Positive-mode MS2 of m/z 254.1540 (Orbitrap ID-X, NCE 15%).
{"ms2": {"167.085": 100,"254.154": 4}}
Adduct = [M+H]+
Formula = C17H19NO
Fragments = 167.085 C13H11+
Smiles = CC1C(O)CN1C(c1ccccc1)c1ccccc1
Name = (2s,3r)-1-(diphenylmethyl)-2-methylazetidin-3-ol
